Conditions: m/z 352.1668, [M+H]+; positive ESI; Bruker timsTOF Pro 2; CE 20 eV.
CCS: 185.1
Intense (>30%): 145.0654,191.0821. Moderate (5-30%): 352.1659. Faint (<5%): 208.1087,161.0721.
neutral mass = 351.1583
formula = C20H21N3O3
smiles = c1c(C(C)NC(=O)c2cccnc2N2CCOCC2)oc2ccccc12
name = N-[1-(1-benzofuran-2-yl)ethyl]-2-(morpholin-4-yl)pyridine-3-carboxamide
